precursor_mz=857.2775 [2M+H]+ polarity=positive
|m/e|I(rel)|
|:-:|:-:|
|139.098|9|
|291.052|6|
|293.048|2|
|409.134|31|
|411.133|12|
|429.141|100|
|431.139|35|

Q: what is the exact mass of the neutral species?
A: 428.1339
Q: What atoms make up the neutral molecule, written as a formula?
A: C18H20ClF3N6O
Q: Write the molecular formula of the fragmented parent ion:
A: C36H41Cl2F6N12O2+
Q: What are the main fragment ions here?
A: 429.141 C18H21ClF3N6O+; 139.098 C6H11N4+
Q: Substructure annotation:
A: amide, pyridine, piperidine, trifluoromethyl, aryl chloride
Q: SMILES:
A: O=C(NCc1nnc2n1CCC2)C1CCN(c2ncc(C(F)(F)F)cc2Cl)CC1
Q: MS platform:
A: Bruker timsTOF Pro 2
Q: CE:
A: 20/40/60 eV combined
Q: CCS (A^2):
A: 273.7
